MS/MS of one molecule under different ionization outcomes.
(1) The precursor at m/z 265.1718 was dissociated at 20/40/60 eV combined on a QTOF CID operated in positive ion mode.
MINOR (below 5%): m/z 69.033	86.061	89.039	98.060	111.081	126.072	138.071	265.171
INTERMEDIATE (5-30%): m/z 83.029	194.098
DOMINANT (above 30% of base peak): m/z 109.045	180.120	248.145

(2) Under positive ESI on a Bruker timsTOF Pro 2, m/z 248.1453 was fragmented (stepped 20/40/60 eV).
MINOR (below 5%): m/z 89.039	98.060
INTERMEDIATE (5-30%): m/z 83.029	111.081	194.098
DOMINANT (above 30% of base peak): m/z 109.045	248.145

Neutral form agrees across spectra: 264.1645 from 265.1718 as [M+H]+, 264.1646 from 248.1453 as [M+H-NH3]+.
Provide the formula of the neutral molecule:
C15H21FN2O
Which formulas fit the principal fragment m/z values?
from the [M+H]+ precursor, 248.145 C15H19FNO+; 194.098 C11H13FNO+; 180.120 C11H15FN+; 109.045 C7H6F+
Top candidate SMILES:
NCCCC(=O)N(Cc1ccccc1F)C1CCC1
